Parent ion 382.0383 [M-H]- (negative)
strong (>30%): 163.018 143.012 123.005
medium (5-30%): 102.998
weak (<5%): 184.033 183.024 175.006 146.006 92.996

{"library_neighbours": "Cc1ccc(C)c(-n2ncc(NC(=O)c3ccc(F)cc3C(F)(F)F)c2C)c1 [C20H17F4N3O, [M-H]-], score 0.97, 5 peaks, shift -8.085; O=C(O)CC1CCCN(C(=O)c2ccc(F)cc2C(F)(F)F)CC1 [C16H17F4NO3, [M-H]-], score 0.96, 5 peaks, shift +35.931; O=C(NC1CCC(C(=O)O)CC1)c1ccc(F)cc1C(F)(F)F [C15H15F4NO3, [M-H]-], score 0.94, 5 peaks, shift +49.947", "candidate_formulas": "C17H10ClF4N3O (+1.9 ppm), C14H7FN9O2P (+3.0 ppm), C9H14ClF4N5O3S (+3.6 ppm), C13H18ClNO8S (+3.7 ppm), C11H15ClF5N3O2S (-9.9 ppm); 174 CHNOPSFCl formulas within 10 ppm", "formula": "C17H10ClF4N3O", "groups": "amide, benzene ring, pyrazole, trifluoromethyl, aryl fluoride, aryl chloride", "smiles": "O=C(Nc1ccn(-c2ccccc2Cl)n1)c1ccc(F)cc1C(F)(F)F", "name": "N-[1-(2-chlorophenyl)-1H-pyrazol-3-yl]-4-fluoro-2-(trifluoromethyl)benzamide", "instrument": "Bruker timsTOF Pro 2", "collision_energy": "60 eV", "ccs": "184.5"}
